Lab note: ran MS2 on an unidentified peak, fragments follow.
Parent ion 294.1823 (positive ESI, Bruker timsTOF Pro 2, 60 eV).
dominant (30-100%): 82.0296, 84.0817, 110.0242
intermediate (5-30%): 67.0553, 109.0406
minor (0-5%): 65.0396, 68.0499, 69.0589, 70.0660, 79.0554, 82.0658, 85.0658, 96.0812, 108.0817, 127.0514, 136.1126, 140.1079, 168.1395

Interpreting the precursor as [M+H]+ gives M = 294.1823 - 1.0073, i.e. 293.1750 Da.
14 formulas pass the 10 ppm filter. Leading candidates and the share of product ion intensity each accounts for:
C15H23N3O3 +3.7 ppm, 100%
C13H20FN7 -4.8 ppm, 73%
C10H24ClN7O +6.6 ppm, 76%
C9H24N7O2P +7.2 ppm, 71%
C10H21F2N7O -8.7 ppm, 71%
Chosen: C15H23N3O3. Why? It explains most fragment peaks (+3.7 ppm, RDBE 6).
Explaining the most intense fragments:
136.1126 C9H14N+, loss of C6H10N2O3
110.0242 C5H4NO2+, loss of C10H20N2O
109.0406 C5H5N2O+, loss of C10H19NO2
84.0817 C5H10N+, loss of C10H14N2O3
82.0296 C4H4NO+, loss of C11H20N2O2
67.0553 C5H7+, loss of C10H17N3O3
65.0396 C5H5+, loss of C10H19N3O3
Explained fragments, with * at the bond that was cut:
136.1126 *C1CCN(C2CCCC2*)C1
110.0242 *C(=O)Cc1ccon1
84.0817 *NC1CCCC1*
82.0296 *Cc1ccon1
Everything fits COC1CCN(C2CCCC2NC(=O)Cc2ccon2)C1, a C15H23N3O3 molecule.
